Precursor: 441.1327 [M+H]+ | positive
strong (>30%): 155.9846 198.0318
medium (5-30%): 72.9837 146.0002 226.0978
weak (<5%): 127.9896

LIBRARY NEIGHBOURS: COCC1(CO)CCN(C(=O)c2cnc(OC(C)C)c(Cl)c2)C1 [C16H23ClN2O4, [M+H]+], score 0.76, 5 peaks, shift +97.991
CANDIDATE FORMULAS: C22H21ClN4O4 (+0.7 ppm), C15H21ClN10O2S (-0.9 ppm), C13H30Cl2N4O6S (-2.0 ppm), C18H14F2N10O2 (-3.4 ppm), C24H21FO7 (-3.9 ppm); 141 CHNOPSFCl formulas within 5 ppm
FORMULA: C22H21ClN4O4
PRECURSOR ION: C22H22ClN4O4+
FRAGMENTS: 226.0978 C13H12N3O+
CLASS: Indoles and derivatives / N-alkylindoles
SMILES: CC(C)Oc1ncc(-c2nc(-c3cccc4c3ccn4CCCC(=O)O)no2)cc1Cl
INSTRUMENT: Orbitrap ID-X
COLLISION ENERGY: NCE 15/20/60 merged
